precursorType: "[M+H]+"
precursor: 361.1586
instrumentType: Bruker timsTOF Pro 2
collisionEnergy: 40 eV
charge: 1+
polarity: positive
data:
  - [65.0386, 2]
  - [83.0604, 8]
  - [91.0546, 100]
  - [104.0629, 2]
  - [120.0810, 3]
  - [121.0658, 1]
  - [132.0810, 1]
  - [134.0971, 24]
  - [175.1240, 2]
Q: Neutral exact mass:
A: 360.1508
Q: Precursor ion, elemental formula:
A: C19H25N2O3S+
Q: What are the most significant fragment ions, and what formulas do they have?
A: 134.0971 C9H12N+; 91.0546 C7H7+; 83.0604 C4H7N2+
Q: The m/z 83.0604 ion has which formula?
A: C4H7N2+
Q: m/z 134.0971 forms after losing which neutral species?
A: C10H13NO3S
Q: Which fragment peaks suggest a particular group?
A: 91.0546 = benzyl/tropylium
Q: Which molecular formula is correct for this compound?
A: C19H24N2O3S
Q: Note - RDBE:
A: 9
Q: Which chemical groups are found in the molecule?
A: tertiary amine, sulfonamide, benzene ring, piperazine
Q: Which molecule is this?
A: 1-benzyl-4-(4-ethoxybenzenesulfonyl)piperazine
Q: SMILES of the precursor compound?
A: CCOc1ccc(S(=O)(=O)N2CCN(Cc3ccccc3)CC2)cc1
